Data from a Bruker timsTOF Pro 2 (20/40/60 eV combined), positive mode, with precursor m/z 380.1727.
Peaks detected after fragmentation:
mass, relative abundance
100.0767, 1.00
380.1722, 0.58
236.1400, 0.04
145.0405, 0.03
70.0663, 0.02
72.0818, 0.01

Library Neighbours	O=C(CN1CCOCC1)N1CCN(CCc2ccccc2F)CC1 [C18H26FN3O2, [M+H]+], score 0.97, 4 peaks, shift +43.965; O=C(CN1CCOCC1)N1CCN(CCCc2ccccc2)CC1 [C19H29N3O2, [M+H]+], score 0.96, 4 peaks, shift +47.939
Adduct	[M+H]+
Neutral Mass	379.1644
Candidate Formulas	C11H23FN9O3P (+2.3 ppm), C20H21N5O3 (+2.6 ppm), C20H24ClF2N3 (+7.2 ppm), C17H23ClFN7 (-8.8 ppm), C12H28ClF2N5O2S (+8.9 ppm); 76 CHNOPSFCl formulas within 10 ppm
Formula	C20H21N5O3
Rdbe	13
Smiles	c1ccc2c(C(=O)Nc3ccc(NC(=O)CN4CCOCC4)cc3)n[nH]c2c1
